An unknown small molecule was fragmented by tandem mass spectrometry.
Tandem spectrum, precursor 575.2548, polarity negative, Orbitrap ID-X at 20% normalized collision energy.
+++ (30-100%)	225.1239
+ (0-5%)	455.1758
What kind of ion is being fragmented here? [M+HCOO]-. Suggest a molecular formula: C27H38N4O5S. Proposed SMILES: Cc1ncsc1-c1ccc(CNC(=O)C2CC(O)CN2C(=O)C(NC(=O)OC(C)(C)C)C(C)(C)C)cc1. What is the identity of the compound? (S,R,S)-AHPC-Boc.
